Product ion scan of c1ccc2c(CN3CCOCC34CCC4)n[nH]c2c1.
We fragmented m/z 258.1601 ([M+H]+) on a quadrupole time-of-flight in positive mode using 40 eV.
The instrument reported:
High:
131.061 [C8H7N2+]
Mid:
77.040 [C6H5+] / 104.050
Low:
128.108 [C7H14NO+]
CCS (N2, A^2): 160.7
